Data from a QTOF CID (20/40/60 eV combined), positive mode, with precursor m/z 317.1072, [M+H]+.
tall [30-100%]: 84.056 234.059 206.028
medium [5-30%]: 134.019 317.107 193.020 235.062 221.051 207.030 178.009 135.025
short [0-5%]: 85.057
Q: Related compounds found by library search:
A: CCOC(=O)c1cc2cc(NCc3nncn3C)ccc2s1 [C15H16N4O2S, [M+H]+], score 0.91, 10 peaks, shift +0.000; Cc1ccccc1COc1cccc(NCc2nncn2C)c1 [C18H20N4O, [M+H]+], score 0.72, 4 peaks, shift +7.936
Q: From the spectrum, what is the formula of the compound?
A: C15H16N4O2S
Q: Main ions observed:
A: 234.059 C12H12NO2S+, 206.028 C10H8NO2S+, 134.019 C8H6S+, 84.056 C3H6N3+
Q: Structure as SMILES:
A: CCOC(=O)c1cc2cc(NCc3ncnn3C)ccc2s1
